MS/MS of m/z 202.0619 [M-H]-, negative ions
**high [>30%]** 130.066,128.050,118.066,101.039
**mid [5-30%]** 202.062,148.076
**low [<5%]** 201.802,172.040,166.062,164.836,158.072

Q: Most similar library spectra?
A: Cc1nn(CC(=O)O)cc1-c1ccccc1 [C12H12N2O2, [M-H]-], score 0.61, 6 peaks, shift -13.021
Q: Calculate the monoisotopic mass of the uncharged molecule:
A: 203.0695
Q: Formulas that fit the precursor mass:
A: C10H9N3O2 (-1.5 ppm), C7H13ClF3N (+1.5 ppm), C5H10ClN7 (+2.7 ppm), C5H9F4N3O (+4.9 ppm)
Q: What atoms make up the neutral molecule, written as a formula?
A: C10H9N3O2
Q: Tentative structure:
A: O=C(O)Cn1cc(-c2ccccc2)nn1
Q: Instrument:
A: Orbitrap ID-X
Q: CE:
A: 20% (normalized)
